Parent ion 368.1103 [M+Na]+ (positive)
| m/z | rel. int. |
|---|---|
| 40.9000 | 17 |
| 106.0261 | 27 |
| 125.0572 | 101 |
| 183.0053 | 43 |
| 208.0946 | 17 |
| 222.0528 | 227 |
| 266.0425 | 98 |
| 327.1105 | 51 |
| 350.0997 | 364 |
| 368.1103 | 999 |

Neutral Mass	345.1212
Formula	C18H19NO6
Precursor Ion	C18H19NNaO6+
Fragments	350.0997 C18H17NNaO5+, 222.0528 C12H9NNaO2+, 125.0572 C5H10NaO2+
Smiles	CC1=C(C(=O)OCC2CCCO2)C2(O)C(=O)c3ccccc3C2(O)N1
Instrument	Orbitrap ID-X, MSn scans merged into one pseudo-MS2
Collision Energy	stepped or merged NCE 20/30/40/60
